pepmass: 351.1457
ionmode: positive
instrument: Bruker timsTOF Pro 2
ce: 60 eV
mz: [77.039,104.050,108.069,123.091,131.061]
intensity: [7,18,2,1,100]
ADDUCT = [M+H]+
CANDIDATE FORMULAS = C10H20FN8O3P (+1.2 ppm), C19H18N4O3 (+1.5 ppm), C16H22ClF3N2O (+3.3 ppm), C14H18F4N4O2 (+5.2 ppm), C15H24ClFN2O4 (-7.0 ppm); 76 CHNOPSFCl formulas within 10 ppm
FORMULA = C19H18N4O3
FRAGMENTS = 131.061 C8H7N2+; 104.050 C7H6N+; 77.039 C6H5+
SMILES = CC(=O)N(C)c1ccc(NC(=O)Cn2c(=O)cnc3ccccc32)cc1
